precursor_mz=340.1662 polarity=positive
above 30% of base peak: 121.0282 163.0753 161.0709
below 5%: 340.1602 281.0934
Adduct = [M+H]+
Neutral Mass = 339.1583
Formula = C19H21N3O3
Groups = amide, benzene ring, furan, pyrazole
Smiles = c1(CNC(=O)c2ccc(OC(C)C)cc2)cc(-c2ccco2)n(C)n1
Instrument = Orbitrap ID-X
Collision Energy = NCE 30%
